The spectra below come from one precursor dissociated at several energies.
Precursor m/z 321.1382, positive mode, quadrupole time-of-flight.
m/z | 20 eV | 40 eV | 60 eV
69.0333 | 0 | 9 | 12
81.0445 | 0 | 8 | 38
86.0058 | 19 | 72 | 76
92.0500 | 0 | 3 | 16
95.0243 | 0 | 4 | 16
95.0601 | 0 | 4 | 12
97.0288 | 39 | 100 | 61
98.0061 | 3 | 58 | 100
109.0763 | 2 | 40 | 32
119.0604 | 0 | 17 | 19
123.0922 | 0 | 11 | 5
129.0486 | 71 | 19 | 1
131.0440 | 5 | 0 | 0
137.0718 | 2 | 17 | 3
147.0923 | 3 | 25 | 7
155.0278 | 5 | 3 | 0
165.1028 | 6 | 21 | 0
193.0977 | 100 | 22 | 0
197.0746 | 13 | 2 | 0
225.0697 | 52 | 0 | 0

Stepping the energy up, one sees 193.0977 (C10H13N2O2+) lose its lead to 98.0061 (C4H4NS+).
Question: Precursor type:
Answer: [M+H]+
Question: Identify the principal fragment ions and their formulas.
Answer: 225.0697 C10H13N2O2S+, 197.0746 C9H13N2OS+, 193.0977 C10H13N2O2+, 165.1028 C9H13N2O+, 147.0923 C9H11N2+, 137.0718 C7H9N2O+, 129.0486 C5H9N2S+, 123.0922 C7H11N2+
Question: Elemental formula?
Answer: C15H20N4O2S
Question: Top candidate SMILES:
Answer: CCn1cc(C2OCCC2C(=O)N(C)Cc2nccs2)cn1
